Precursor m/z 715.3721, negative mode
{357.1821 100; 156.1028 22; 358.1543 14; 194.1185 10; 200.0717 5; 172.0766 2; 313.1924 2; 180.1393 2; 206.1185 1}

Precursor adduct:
[2M-H]-
Neutral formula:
C20H26N2O4
Write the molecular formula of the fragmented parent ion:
C40H51N4O8-
Fragmentation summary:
357.1821 C20H25N2O4-, 194.1185 C11H16NO2-, 156.1028 C8H14NO2-
Structural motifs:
carboxylic acid; amide; lactam; benzene ring; piperidine
Assigned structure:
O=C(O)CCC1CCCN(C(=O)C2CC(=O)N(Cc3ccccc3)C2)C1
MS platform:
Bruker timsTOF Pro 2
Which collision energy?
60 eV
CCS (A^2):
260.7
